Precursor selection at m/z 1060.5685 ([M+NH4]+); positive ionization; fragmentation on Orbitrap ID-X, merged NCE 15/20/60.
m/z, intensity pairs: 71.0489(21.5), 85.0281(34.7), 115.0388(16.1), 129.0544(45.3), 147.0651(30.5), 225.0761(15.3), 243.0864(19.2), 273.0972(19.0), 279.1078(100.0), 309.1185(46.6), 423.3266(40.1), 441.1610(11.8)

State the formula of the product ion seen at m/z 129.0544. C6H9O3+. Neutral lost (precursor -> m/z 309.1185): C40H65NO12. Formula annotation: C52H82O21. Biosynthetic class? Terpenoids / Triterpenoids. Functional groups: ester, alcohol, glycoside. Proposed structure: C=C1CCC2(C(=O)OC3OC(CO)C(O)C(O)C3O)CCC3(C)C(=CCC4C5(C)CCC(OC6OC(CO)C(OC7OC(C)C(O)C(O)C7O)C(OC7OCC(O)C(O)C7O)C6O)C(C)(C)C5CCC43C)C2C1.
